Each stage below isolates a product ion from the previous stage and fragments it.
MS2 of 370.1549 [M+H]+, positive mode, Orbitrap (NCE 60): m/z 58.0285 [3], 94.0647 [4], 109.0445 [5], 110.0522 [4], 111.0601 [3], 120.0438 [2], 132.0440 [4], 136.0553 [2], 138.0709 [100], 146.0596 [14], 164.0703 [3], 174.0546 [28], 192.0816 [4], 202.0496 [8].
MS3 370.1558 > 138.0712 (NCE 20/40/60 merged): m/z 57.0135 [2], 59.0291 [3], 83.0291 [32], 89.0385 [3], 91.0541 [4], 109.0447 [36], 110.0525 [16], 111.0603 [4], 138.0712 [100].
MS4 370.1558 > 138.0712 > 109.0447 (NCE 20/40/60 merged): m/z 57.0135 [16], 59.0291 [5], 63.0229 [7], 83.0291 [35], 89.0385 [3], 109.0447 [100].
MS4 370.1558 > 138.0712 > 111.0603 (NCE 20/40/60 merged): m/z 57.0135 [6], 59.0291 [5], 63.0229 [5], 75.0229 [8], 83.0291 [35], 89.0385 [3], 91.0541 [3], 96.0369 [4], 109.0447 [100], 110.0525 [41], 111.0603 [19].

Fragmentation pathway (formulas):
C20H21FN3O3+ -(C12H12N2O3)-> C8H9FN+ -(CH3N)-> C7H6F+
C20H21FN3O3+ -(C12H12N2O3)-> C8H9FN+ -(CHN)-> C7H8F+
{"formula": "C20H20FN3O3", "smiles": "CNC(=O)c1cccc(NC(=O)C2CC(=O)N(c3ccc(F)c(C)c3)C2)c1"}
